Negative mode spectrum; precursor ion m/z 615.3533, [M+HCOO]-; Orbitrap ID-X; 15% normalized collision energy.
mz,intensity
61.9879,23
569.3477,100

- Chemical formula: C34H50O7
- functional_groups: carboxylic acid, ester, ketone
- SMILES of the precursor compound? CC1(C(=O)O)CCC2(C)CCC3(C)C(=CC(=O)C4C5(C)CCC(OC(=O)CCC(=O)O)C(C)(C)C5CCC43C)C2C1
- What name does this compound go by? carbenoxolone
